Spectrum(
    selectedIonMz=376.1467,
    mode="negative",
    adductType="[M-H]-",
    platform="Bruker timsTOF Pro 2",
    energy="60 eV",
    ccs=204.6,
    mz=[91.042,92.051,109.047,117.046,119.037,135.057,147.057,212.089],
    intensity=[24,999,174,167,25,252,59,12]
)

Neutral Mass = 377.1540
Precursor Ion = C22H19FN3O2-
Fragments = 147.057 C8H7N2O-; 117.046 C7H5N2-; 109.047 C7H6F-; 92.051 C6H6N-
Formula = C22H20FN3O2
Rdbe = 14
Groups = amide; urea; benzene ring; aryl fluoride
Smiles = O=C(Nc1ccccc1)Nc1ccc(C(=O)NCCc2cccc(F)c2)cc1
Name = N-[2-(3-fluorophenyl)ethyl]-4-[(phenylcarbamoyl)amino]benzamide
